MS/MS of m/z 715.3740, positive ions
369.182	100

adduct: [2M+Na]+
formula: C17H23FN6O
instrument: Bruker timsTOF Pro 2
collision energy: 20 eV
ccs: 262.1
